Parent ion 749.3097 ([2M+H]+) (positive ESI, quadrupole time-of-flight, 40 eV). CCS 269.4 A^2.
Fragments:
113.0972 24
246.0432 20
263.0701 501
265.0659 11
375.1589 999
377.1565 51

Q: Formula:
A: C19H23ClN4O2
Q: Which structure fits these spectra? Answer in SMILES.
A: CCCC1(NC(=O)c2nc(C3CC3)n(-c3ccccc3Cl)n2)CCOC1
